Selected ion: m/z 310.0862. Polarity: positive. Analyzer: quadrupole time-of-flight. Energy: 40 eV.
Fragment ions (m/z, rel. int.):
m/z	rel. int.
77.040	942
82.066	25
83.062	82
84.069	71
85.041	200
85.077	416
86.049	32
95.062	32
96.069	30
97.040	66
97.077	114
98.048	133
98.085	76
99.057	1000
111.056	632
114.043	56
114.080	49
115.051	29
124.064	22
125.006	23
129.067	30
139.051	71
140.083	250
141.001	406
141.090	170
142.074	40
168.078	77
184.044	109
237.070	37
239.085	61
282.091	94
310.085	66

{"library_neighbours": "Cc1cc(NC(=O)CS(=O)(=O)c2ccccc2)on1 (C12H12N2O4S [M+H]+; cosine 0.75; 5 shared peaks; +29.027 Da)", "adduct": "[M+H]+", "candidate_formulas": "C13H15N3O4S (+1.9 ppm), C17H7N7 (+8.5 ppm), C10H19N3O4S2 (-9.0 ppm), C8H13F2N7O2S (-9.8 ppm); 56 CHNOPSFCl formulas within 10 ppm", "formula": "C13H15N3O4S", "diagnostic_ions": "77.040 = phenyl", "rdbe": "8", "smiles": "O=C1NCC2CN(S(=O)(=O)c3ccccc3)CCN2C1=O"}
